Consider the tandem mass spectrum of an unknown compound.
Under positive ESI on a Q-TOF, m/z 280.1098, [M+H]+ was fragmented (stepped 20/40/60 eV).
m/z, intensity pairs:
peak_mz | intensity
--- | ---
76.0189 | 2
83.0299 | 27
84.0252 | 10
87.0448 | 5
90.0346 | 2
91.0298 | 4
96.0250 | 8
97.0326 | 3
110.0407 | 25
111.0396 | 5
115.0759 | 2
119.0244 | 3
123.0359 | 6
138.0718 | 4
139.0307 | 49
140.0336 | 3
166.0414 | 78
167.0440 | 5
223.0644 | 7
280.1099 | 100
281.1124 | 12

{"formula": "C13H14FN3O3", "smiles": "CCOC1(c2nnc(-c3ccncc3F)o2)CCOC1"}
